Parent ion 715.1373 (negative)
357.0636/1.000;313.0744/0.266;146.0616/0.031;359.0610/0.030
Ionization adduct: [2M-H]-. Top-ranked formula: C18H15ClN2O4. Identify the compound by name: 3-{[1-(3-chlorophenyl)-2-oxopyrrolidin-3-yl]carbamoyl}benzoic acid. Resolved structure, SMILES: O=C(O)c1cccc(C(=O)NC2CCN(c3cccc(Cl)c3)C2=O)c1. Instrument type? Bruker timsTOF Pro 2. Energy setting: 40 eV. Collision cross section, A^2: 250.8.
